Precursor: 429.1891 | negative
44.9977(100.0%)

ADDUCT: [M+HCOO]-
NEUTRAL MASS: 384.1910
FORMULA: C19H24N6O3
GROUPS: amide, lactam, pyridine, piperazine, pyrazole
SMILES: Cc1c(C2OCCC2NC(=O)c2cc(N3CCNC(=O)C3)ccn2)cnn1C
INSTRUMENT: Orbitrap ID-X
COLLISION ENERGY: 60% (normalized)
